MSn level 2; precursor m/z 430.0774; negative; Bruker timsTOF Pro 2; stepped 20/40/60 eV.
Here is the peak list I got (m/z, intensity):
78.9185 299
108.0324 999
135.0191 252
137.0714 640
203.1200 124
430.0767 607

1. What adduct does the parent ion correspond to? [M-H]-
2. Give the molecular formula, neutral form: C20H22BrN3O3
3. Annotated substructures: amide; benzene ring; pyridine; aryl bromide
4. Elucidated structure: CCn1cc(NC(=O)C(=O)NC2(c3ccc(Br)cc3)CCCC2)ccc1=O
5. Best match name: N-[1-(4-bromophenyl)cyclopentyl]-N'-(1-ethyl-6-oxo-1,6-dihydropyridin-3-yl)ethanediamide
